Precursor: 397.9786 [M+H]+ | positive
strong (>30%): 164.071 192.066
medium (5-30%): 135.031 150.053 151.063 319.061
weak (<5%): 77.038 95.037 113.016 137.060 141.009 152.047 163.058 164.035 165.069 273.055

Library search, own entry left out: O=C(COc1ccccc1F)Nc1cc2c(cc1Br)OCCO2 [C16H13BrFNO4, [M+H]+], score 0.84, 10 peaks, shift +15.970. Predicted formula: C16H13BrClNO4. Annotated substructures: amide, benzene ring, aryl chloride, aryl bromide. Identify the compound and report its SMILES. O=C(COc1ccc(Cl)cc1)Nc1cc2c(cc1Br)OCCO2. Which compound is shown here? N-(7-bromo-2,3-dihydro-1,4-benzodioxin-6-yl)-2-(4-chlorophenoxy)acetamide. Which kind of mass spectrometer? Bruker timsTOF Pro 2. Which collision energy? 40 eV. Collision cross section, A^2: 184.2.
